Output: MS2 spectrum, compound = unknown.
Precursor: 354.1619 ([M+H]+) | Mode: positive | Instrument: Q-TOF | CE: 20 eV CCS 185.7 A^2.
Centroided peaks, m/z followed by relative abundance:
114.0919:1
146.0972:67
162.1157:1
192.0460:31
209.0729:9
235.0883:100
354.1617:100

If [M+H]+ is correct, the neutral compound is 354.1619 - 1.0073 = 353.1546 Da.
55 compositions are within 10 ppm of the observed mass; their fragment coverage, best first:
C20H20FN3O2 +1.9 ppm, 100%
C12H19N9O4 -3.9 ppm, 100%
C23H19N3O +5.1 ppm, 100%
Both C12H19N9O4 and C20H20FN3O2 rationalize the MS/MS pattern to the same extent, and the correct formula is C20H20FN3O2 (+1.9 ppm, RDBE 12).
Candidate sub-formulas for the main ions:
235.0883 C12H12FN2O2+, loss of C8H9N
209.0729 C10H10FN2O2+, loss of C10H11N
192.0460 C10H7FNO2+, loss of C10H14N2
Observed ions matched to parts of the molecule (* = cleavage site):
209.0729 *N(*)C(=O)c1cc2c(cc1F)NC(=O)CC2
192.0460 *C(=O)c1cc2c(cc1F)NC(=O)CC2
Compound: CN1CCN(C(=O)c2cc3c(cc2F)NC(=O)CC3)Cc2ccccc21; Formula: C20H20FN3O2
